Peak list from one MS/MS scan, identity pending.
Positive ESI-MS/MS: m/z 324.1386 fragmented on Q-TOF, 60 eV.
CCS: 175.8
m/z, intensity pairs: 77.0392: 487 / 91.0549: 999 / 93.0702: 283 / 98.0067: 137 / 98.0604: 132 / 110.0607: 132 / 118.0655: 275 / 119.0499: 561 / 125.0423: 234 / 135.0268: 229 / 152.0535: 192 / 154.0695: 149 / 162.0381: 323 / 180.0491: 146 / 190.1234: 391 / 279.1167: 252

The [M+H]+ assignment implies a neutral mass of 324.1386 - 1.0073 = 323.1313 Da.
Formula: C15H21N3O3S, +3.0 ppm, RDBE 7 (one of 42 candidates at 10 ppm).
Consistent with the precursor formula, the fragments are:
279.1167 C14H19N2O2S+, loss of formamide (or NH3 + CO) (CH3NO)
180.0491 C9H10NOS+, loss of C6H12N2O2
162.0381 C9H8NS+, loss of C6H14N2O3
154.0695 C8H12NS+, loss of C7H10N2O3
152.0535 C8H10NS+, loss of C7H12N2O3
135.0268 C8H7S+, loss of C7H15N3O3
110.0607 C6H8NO+, loss of C9H14N2O2S
98.0604 C5H8NO+, loss of C10H14N2O2S
98.0067 C4H4NS+, loss of C11H18N2O3
Each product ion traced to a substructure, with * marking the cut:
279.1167 *C1(O)CCN(C(=O)c2scnc2C2CCCC2)CC1
180.0491 *C(=O)c1scnc1C1CCCC1
154.0695 *c1scnc1C1CCCC1
152.0535 *c1scnc1C1CCCC1
Identity: 1-(4-cyclopentyl-1,3-thiazole-5-carbonyl)-4-hydroxypiperidine-4-carboxamide, C15H21N3O3S, structure C(=O)(c1scnc1C1CCCC1)N1CCC(O)(C(N)=O)CC1.
